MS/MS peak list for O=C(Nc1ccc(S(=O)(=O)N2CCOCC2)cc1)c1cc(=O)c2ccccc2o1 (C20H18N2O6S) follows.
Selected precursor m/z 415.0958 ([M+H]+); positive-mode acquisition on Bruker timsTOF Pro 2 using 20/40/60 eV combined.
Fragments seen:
- big peaks (> 30 %): 415.0956 [C20H19N2O6S+], 328.0271 [C16H10NO5S+], 264.0655 [C16H10NO3+], 236.0711 [C15H10NO2+]
- mid-size peaks (5–30 %): 173.0237 [C10H5O3+], 280.0610, 208.0754, 86.0602 [C4H8NO+]
